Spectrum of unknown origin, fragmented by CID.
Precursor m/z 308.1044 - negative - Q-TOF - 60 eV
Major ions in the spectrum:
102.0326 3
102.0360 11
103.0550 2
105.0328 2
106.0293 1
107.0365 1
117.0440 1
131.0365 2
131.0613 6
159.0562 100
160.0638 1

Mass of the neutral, [M-H]- basis: 308.1044 + 1.0073 = 309.1117 Da
Elemental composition C17H15N3O3 (+1.1 ppm, RDBE 12), picked from 40 formulas within 10 ppm.
What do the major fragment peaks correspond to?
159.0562 C9H7N2O-, loss of C8H7NO2
131.0613 C8H7N2-, loss of C9H7NO3
102.0360 C7H4N-, loss of C10H10N2O3
Structural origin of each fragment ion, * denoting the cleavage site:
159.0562 *Cc1n[nH]c(=O)c2ccccc12
The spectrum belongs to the C17H15N3O3 compound COc1ccc(NC(=O)Cc2n[nH]c(=O)c3ccccc23)cc1.
